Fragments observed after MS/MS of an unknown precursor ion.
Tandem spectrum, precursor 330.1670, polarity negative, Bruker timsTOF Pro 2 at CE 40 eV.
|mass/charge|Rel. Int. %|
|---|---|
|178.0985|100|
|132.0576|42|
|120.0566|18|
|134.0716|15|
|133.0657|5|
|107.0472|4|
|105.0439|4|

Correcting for [M-H]-, the parent compound comes out at 330.1670 + 1.0073 = 331.1743 Da.
Accurate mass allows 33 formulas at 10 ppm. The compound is C15H21N7O2 (-4.2 ppm, 9 rings plus double bonds).
Interpretation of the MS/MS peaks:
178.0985 C9H12N3O-, loss of C6H8N4O
134.0716 C7H8N3-, loss of C8H12N4O2
132.0576 C7H6N3-, loss of C8H14N4O2
120.0566 C6H6N3-, loss of C9H14N4O2
107.0472 C5H5N3-, loss of C10H15N4O2
Bond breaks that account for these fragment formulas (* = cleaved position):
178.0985 *Nc1ccc(N2CCOCC2)nc1
Solution: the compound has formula C15H21N7O2 and SMILES CCn1cnnc1CNC(=O)Nc1ccc(N2CCOCC2)nc1.
